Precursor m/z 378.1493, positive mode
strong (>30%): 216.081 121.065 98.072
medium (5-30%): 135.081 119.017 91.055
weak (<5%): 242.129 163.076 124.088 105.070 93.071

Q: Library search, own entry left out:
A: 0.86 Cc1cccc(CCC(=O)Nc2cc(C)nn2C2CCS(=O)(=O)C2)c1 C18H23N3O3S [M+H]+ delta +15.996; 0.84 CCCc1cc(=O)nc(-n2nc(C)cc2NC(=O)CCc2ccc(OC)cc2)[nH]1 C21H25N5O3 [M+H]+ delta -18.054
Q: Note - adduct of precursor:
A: [M+H]+
Q: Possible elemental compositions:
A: C18H23N3O4S (+2.9 ppm), C15H19N7O5 (-7.3 ppm), C18H26ClF2NOS (+7.6 ppm), C17H26F2NO2PS (+8.0 ppm); 98 CHNOPSFCl formulas within 10 ppm
Q: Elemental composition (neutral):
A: C18H23N3O4S
Q: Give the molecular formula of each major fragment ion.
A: 121.065 C8H9O+; 98.072 C4H8N3+; 91.055 C7H7+
Q: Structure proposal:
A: COc1ccccc1CCC(=O)Nc1cc(C)nn1C1CCS(=O)(=O)C1
Q: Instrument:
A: Bruker timsTOF Pro 2
Q: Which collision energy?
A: 40 eV
Q: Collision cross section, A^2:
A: 183.1
